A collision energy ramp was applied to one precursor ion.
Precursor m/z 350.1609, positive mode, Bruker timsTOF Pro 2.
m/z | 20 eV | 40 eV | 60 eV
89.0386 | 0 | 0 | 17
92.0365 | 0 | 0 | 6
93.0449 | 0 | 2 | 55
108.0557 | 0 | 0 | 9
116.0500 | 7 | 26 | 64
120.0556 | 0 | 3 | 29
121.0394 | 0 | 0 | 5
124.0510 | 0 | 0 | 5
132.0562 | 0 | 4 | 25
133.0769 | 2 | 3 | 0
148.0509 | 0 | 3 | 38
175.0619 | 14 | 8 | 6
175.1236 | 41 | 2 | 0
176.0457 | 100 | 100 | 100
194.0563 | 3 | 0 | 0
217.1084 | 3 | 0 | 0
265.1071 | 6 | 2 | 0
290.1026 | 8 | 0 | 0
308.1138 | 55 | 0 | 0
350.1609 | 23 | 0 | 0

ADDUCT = [M+H]+
FORMULA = C19H19N5O2
SMILES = CC(C)N(Cc1ccc(C#N)cc1)C(=O)c1cnc2c(cnn2C)c1O
NAME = N-[(4-cyanophenyl)methyl]-4-hydroxy-1-methyl-N-(propan-2-yl)-1H-pyrazolo[3,4-b]pyridine-5-carboxamide
